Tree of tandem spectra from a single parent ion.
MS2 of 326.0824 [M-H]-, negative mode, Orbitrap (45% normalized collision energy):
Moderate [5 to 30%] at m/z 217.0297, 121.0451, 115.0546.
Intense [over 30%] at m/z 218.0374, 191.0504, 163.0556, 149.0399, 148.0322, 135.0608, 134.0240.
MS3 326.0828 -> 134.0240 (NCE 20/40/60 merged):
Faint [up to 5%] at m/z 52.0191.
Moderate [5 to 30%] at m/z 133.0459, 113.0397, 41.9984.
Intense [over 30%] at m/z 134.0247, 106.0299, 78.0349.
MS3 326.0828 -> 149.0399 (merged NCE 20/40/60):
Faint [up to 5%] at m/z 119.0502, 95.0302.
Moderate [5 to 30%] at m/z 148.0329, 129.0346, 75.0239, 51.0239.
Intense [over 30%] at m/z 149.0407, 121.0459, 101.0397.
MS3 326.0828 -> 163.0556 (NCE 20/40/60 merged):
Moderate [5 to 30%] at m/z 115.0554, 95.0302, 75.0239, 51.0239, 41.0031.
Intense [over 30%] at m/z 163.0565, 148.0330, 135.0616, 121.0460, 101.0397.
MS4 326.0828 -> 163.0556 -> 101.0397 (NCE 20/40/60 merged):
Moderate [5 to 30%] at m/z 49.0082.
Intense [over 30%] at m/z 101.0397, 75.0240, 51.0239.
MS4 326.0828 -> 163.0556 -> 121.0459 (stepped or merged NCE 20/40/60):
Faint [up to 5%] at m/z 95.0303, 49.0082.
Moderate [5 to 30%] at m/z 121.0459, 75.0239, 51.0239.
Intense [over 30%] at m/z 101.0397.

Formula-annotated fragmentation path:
C18H13FNO4- -(C11H9FO2)-> C7H4NO2-
1. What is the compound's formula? C18H14FNO4
2. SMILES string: CC(=O)C1=C(O)C(=O)N(c2ccc(O)cc2)C1c1cccc(F)c1
